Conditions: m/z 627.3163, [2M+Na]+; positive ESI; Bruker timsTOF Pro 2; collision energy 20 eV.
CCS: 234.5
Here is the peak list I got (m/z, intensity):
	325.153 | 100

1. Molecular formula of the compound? C17H22N2O3
